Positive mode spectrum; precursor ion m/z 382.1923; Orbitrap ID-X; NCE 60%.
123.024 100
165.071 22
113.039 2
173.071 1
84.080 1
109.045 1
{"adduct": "[M+H]+", "candidate_formulas": "C14H25F6N3O2 (-0.2 ppm), C22H24FN3O2 (-0.6 ppm), C14H26ClF2N7O (-1.4 ppm), C16H29ClF5NO (-2.0 ppm), C13H27N5O8 (-2.5 ppm); 32 CHNOPSFCl formulas within 5 ppm", "formula": "C22H24FN3O2", "precursor_ion": "C22H25FN3O2+", "class": "Organooxygen compounds / Carbonyl compounds", "smiles": "c1(C(=O)CCCN2CCC(n3c(=O)[nH]c4ccccc43)CC2)ccc(F)cc1", "name": "Benperidol"}
